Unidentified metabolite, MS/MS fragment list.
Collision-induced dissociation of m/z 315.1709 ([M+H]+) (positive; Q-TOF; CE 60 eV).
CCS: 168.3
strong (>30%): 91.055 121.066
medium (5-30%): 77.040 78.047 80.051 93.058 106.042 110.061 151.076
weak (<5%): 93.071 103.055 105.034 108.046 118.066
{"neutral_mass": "314.1630", "fragments": "121.066 C8H9O+, 91.055 C7H7+, 77.040 C6H5+", "diagnostic_ions": "121.066 = methoxybenzyl, 91.055 = benzyl/tropylium, 77.040 = phenyl", "formula": "C18H22N2O3", "smiles": "COc1ccc(CNC2CCOC2c2cccnc2)c(OC)c1"}
